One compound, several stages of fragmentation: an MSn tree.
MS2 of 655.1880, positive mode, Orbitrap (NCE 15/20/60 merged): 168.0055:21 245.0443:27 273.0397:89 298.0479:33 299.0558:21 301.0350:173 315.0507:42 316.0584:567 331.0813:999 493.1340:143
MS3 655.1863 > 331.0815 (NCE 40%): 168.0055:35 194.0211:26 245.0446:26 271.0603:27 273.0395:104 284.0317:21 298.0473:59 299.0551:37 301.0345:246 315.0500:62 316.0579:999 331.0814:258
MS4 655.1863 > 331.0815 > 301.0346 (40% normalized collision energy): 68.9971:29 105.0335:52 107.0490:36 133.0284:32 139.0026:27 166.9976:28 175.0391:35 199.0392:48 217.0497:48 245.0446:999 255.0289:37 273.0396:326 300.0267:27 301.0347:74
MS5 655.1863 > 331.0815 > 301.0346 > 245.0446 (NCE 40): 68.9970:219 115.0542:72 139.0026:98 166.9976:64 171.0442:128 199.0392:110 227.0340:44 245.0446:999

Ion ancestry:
C29H35O17+ -(C12H20O10)-> C17H15O7+ -(C2H6)-> C15H9O7+ -(C2O2)-> C13H9O5+
1. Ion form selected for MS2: [M+H]+
2. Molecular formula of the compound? C29H34O17
3. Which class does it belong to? Isoflavonoid O-glycosides
4. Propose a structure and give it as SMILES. COc1cc2occ(-c3ccc(OC4OC(COC5OC(CO)C(O)C(O)C5O)C(O)C(O)C4O)c(O)c3)c(=O)c2c(OC)c1O
